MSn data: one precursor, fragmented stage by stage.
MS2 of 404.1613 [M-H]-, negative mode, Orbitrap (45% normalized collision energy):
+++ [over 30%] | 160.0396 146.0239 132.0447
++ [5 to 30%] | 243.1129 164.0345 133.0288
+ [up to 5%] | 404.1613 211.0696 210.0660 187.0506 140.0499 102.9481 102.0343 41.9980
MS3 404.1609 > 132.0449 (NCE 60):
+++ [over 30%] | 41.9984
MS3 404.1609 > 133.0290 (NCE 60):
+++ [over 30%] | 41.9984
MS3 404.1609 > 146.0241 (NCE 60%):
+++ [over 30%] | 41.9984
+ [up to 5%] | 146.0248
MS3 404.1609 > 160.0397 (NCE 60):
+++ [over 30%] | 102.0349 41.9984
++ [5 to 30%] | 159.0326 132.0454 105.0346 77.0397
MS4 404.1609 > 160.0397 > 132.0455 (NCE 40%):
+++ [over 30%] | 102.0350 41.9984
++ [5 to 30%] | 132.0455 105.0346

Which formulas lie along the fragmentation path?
C23H22N3O4- -(C15H16N2O3)-> C8H6NO-
C23H22N3O4- -(C15H17N3O2)-> C8H5O2-
C23H22N3O4- -(C15H18N2O2)-> C8H4NO2-
C23H22N3O4- -(C14H16N2O2)-> C9H6NO2- -(CO)-> C8H6NO-
FORMULA	C23H23N3O4
SMILES	CC(C)CN1C(=O)CCc2cc(NC(=O)CN3C(=O)c4ccccc4C3=O)ccc21
